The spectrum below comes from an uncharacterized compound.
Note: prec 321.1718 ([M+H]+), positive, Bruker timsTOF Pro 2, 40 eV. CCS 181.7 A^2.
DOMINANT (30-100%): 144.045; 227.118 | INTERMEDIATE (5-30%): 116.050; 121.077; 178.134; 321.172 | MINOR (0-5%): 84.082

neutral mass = 320.1637
precursor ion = C19H21N4O+
fragments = 227.118 C14H15N2O+; 178.134 C10H16N3+; 144.045 C9H6NO+; 121.077 C7H9N2+; 116.050 C8H6N+
formula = C19H20N4O
rdbe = 12
groups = amide; aniline nitrogen; benzene ring; pyridine; indole; piperazine
smiles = CC1CN(C(=O)c2ccc3[nH]ccc3c2)CCN1c1ccncc1
